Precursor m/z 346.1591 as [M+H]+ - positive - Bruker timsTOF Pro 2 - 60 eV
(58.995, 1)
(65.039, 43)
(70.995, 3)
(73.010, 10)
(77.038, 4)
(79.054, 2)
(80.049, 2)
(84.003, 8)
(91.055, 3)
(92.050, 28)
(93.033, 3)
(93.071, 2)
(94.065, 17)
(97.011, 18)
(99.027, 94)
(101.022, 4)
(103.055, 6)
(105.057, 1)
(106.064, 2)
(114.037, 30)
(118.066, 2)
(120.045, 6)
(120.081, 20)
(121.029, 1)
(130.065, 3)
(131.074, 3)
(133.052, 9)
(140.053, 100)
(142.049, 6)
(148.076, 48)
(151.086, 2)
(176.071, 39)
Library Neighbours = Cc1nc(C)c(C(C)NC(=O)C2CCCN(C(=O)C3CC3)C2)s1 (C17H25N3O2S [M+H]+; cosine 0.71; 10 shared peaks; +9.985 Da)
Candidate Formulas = C18H23N3O2S (+2.1 ppm), C23H20FNO (-3.1 ppm), C14H29ClFNO3S (-6.5 ppm), C18H20FN3O3 (+8.6 ppm), C23H23NS (-9.6 ppm); 59 CHNOPSFCl formulas within 10 ppm
Formula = C18H23N3O2S
Fragments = 176.071 C10H10NO2+, 148.076 C9H10NO+, 140.053 C7H10NS+, 120.081 C8H10N+, 114.037 C5H8NS+, 97.011 C5H5S+, 94.065 C6H8N+, 92.050 C6H6N+
Groups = amide, benzene ring, thiazole
Name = N-[1-(2,4-dimethyl-1,3-thiazol-5-yl)ethyl]-N-methyl-3-propanamidobenzamide
Smiles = C(=O)(CC)Nc1cccc(C(=O)N(C)C(C)c2sc(C)nc2C)c1
